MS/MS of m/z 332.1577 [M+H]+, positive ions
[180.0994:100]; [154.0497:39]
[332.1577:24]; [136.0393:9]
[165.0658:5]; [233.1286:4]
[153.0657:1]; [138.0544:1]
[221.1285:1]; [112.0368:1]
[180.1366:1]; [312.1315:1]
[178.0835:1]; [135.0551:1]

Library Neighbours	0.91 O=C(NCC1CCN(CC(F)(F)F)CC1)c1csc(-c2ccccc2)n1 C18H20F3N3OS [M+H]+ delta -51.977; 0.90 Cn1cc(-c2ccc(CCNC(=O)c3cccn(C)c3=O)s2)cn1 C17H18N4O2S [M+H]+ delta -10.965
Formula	C15H20F3N3O2
Fragments	180.0994 C8H13F3N+; 165.0658 C8H9N2O2+; 136.0393 C7H6NO2+
Rdbe	6
Smiles	c1(C(=O)NCC2CCN(CC(F)(F)F)CC2)cccn(C)c1=O
Instrument	Orbitrap ID-X
Collision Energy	30% (normalized)
